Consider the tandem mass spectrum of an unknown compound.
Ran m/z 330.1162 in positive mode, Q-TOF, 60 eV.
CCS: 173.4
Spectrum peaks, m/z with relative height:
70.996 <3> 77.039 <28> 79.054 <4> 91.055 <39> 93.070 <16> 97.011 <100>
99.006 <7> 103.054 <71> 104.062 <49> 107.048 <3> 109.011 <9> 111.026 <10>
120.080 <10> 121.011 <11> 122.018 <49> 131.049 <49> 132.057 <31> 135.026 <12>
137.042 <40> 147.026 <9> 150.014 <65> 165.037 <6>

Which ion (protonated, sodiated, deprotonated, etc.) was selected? [M+H]+. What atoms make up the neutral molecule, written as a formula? C18H19NO3S. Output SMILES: N(C(=O)C1CC1c1sccc1C)C(Cc1ccccc1)C(=O)O.
